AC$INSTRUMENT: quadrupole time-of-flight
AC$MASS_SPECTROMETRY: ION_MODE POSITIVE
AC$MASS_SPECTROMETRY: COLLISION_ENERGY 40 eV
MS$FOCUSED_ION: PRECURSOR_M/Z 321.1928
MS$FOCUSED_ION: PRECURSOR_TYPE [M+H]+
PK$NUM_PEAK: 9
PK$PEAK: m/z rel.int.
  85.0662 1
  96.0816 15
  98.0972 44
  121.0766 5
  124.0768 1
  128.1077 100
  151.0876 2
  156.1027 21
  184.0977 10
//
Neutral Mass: 320.1848
Fragments: 184.0977 C9H14NO3+, 156.1027 C8H14NO2+, 128.1077 C7H14NO+, 98.0972 C6H12N+, 96.0816 C6H10N+
Formula: C16H24N4O3
Groups: amide; lactam; methoxy
Smiles: COC1CCCCN(CC(=O)NCCc2nccnc2C)C1=O
